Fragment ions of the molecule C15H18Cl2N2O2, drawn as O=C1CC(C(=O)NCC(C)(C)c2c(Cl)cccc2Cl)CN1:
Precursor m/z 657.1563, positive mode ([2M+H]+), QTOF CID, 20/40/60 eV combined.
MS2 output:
72.081=0.07
154.088=0.17
158.976=0.11
183.113=0.34
329.082=1.00
